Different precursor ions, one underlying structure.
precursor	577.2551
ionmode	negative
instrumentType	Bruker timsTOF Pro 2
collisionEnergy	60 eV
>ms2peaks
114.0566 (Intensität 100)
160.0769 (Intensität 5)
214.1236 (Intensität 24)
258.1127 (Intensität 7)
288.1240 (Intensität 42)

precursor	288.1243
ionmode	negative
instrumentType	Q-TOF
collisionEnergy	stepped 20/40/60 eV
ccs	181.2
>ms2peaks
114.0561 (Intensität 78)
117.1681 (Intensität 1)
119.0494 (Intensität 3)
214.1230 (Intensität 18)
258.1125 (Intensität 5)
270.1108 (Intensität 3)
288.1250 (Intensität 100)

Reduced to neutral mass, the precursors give 289.1312 from 577.2551 as [2M-H]-; 289.1316 from 288.1243 as [M-H]-.
Formula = C16H19NO4
Fragments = from the [M-H]- precursor, 270.1108 C16H16NO3-, 258.1125 C15H16NO3-, 214.1230 C14H16NO-, 114.0561 C5H8NO2-
Smiles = O=C(O)C1CCN(C(=O)CC2OCCc3ccccc32)C1
